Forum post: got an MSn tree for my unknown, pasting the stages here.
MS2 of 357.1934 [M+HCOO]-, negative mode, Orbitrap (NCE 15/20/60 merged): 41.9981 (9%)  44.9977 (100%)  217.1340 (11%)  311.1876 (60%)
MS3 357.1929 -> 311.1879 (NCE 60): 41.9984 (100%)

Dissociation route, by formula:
C19H25N4O3- -(CH2O2)-> C18H23N4O-
Question: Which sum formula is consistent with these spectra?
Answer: C18H24N4O
Question: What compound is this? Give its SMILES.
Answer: Cc1[nH]ncc1CNC(=O)NC1CCC(c2ccccc2)CC1
